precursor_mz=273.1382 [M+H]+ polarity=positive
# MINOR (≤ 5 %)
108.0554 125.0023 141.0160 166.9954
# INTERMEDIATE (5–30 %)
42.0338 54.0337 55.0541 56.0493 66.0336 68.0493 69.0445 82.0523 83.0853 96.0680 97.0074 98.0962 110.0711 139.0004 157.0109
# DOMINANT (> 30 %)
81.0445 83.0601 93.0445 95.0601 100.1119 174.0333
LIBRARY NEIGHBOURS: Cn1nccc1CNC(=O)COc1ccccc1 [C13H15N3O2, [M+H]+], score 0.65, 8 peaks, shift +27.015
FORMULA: C11H20N4O2S
GROUPS: sulfonamide; piperidine; pyrazole
SMILES: CC1CCCCN1S(=O)(=O)NCc1cn[nH]c1C
INSTRUMENT: Orbitrap ID-X
COLLISION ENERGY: NCE 60
